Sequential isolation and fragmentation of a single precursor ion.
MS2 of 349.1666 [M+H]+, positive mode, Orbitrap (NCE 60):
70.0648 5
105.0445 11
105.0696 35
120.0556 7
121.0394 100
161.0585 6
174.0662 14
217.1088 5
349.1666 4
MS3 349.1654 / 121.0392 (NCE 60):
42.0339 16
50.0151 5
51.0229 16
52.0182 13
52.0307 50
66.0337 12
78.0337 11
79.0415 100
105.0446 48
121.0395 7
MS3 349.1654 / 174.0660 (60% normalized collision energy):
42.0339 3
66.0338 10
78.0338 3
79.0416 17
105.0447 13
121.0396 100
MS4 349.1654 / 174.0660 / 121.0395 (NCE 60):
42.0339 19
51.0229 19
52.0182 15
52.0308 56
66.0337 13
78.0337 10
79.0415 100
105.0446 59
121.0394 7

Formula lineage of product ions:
C20H21N4O2+, minus C14H16N2O gives C6H5N2O+
C20H21N4O2+, minus C11H13NO gives C9H8N3O+, minus C3H3N gives C6H5N2O+
1. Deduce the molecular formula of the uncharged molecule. C20H20N4O2
2. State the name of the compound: 2-(2-METHYLPHENYL)-1-{3-[3-(PYRIDIN-4-YL)-1,2,4-OXADIAZOL-5-YL]PYRROLIDIN-1-YL}ETHAN-1-ONE
3. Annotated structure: Cc1ccccc1CC(=O)N1CCC(c2nc(-c3ccncc3)no2)C1
